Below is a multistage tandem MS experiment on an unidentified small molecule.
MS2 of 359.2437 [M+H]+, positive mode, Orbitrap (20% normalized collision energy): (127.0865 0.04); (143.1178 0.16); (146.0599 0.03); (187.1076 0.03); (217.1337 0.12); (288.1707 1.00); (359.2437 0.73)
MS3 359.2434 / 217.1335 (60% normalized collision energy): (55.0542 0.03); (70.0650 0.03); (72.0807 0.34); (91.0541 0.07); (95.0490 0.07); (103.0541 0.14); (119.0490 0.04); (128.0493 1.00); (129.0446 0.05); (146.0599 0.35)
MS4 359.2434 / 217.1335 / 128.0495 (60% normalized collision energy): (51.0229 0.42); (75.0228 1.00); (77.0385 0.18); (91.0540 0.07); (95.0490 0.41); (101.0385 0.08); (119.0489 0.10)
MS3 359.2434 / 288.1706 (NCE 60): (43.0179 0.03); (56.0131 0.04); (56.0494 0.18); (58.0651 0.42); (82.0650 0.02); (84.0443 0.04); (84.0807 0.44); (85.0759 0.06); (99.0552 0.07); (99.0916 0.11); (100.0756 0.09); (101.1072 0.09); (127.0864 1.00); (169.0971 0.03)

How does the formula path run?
C20H31N4O2+, minus C7H14N2O gives C13H17N2O+, minus C4H11NO gives C9H6N+
C20H31N4O2+, minus C4H9N gives C16H22N3O2+
Candidate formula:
C20H30N4O2
Top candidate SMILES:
CC(=O)N1CCCN(C(=O)NCC(c2ccccc2)N2CCCC2)CC1
